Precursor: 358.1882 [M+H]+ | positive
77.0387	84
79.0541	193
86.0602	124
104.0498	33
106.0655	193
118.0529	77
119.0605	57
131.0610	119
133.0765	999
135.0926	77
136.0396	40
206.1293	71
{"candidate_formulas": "C18H23N5O3 (+2.3 ppm), C18H31NO2S2 (+3.6 ppm), C11H28N5O6P (+9.0 ppm); 44 CHNOPSFCl formulas within 10 ppm", "formula": "C18H23N5O3", "fragments": "133.0765 C8H9N2+, 106.0655 C7H8N+, 86.0602 C4H8NO+", "groups": "amide, methoxy, pyridine, pyrazole", "smiles": "COc1ncccc1C(=O)NC1CCCc2cn(CC(=O)N(C)C)nc21", "name": "N-{2-[(dimethylcarbamoyl)methyl]-4,5,6,7-tetrahydro-2H-indazol-7-yl}-2-methoxypyridine-3-carboxamide", "instrument": "Bruker timsTOF Pro 2", "collision_energy": "60 eV", "ccs": "187.7"}
